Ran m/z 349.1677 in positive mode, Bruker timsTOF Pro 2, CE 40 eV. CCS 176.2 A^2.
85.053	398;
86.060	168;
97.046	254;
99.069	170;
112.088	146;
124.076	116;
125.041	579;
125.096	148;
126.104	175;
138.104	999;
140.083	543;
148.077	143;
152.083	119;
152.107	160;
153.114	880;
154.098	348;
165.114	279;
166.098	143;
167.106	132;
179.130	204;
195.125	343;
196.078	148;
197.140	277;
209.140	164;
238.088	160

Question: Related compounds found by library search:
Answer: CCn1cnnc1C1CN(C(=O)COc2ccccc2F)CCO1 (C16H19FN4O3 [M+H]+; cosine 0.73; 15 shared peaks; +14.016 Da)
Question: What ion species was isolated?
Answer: [M+H]+
Question: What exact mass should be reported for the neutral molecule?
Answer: 348.1598
Question: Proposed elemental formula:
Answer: C17H21FN4O3
Question: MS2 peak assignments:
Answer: 197.140 C9H17N4O+, 125.041 C7H6FO+, 97.046 C6H6F+
Question: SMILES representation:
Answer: CCCc1n[nH]c(C2CN(C(=O)COc3ccccc3F)CCO2)n1
